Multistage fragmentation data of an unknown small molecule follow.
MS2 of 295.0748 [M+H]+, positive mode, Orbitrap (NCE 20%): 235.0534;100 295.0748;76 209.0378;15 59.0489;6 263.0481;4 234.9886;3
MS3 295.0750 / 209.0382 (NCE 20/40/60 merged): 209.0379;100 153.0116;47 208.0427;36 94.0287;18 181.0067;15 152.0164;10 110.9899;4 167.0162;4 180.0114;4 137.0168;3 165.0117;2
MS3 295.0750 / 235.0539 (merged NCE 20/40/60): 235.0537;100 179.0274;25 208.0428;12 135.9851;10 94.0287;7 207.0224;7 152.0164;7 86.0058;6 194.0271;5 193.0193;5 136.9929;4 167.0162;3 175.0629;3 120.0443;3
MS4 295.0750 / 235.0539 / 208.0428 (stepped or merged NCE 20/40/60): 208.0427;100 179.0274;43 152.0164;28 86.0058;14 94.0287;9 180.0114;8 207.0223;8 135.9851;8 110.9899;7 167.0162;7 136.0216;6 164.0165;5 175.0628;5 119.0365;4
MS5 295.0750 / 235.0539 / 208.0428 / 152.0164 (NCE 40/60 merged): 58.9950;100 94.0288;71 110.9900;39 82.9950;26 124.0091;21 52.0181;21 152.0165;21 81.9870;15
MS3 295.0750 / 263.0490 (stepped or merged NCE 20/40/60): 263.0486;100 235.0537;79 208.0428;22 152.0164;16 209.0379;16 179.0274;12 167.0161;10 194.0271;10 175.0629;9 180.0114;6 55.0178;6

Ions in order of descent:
C13H15N2O4S+, minus C4H6O2 gives C9H9N2O2S+
C13H15N2O4S+, minus C2H4O2 gives C11H11N2O2S+, minus CHN gives C10H10NO2S+, minus C3H4O gives C7H6NOS+
C13H15N2O4S+, minus CH4O gives C12H11N2O3S+
1. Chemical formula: C13H14N2O4S
2. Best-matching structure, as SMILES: COC(C)C(=O)Nc1nc2cc3c(cc2s1)OCCO3
